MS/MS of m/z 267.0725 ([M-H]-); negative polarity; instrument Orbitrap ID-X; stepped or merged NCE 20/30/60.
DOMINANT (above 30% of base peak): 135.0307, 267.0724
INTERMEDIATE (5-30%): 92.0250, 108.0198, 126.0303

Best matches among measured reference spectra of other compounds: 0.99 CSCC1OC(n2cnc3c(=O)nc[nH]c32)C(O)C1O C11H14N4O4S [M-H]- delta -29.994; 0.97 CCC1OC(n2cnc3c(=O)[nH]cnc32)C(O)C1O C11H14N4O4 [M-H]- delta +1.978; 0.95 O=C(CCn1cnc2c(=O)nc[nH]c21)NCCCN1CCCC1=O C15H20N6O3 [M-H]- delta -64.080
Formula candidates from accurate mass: C10H20O4S2 (-2.0 ppm), C10H12N4O5 (-3.7 ppm), C9H18FN2O2PS (-4.8 ppm); 14 CHNOPSFCl formulas within 5 ppm
Formula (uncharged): C10H12N4O5
Peak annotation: 135.0307 C5H3N4O-
From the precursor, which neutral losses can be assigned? C5H8O4 (an anhydropentose) to 135.0307
State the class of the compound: Nucleosides, nucleotides, and analogues / Purine nucleosides
To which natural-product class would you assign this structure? Carbohydrates > Nucleosides
Name: inosine
Structural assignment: OC1C(O)C(CO)OC1n1cnc2c(=O)nc[nH]c21
